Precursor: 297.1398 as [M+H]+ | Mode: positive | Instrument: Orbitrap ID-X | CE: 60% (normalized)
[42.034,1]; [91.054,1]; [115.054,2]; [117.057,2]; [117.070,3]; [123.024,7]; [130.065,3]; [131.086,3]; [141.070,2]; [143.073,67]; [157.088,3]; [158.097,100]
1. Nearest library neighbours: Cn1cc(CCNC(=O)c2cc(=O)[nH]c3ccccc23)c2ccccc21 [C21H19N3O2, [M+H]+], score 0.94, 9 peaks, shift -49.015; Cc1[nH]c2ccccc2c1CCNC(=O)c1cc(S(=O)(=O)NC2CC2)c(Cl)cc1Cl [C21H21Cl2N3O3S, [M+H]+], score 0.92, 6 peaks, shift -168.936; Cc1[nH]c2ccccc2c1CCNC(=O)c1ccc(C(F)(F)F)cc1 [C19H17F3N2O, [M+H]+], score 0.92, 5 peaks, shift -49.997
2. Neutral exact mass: 296.1325
3. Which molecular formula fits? C18H17FN2O
4. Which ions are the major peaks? 158.097 C11H12N+; 143.073 C10H9N+; 123.024 C7H4FO+
5. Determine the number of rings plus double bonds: 11
6. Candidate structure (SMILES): Cc1[nH]c2ccccc2c1CCNC(=O)c1ccccc1F
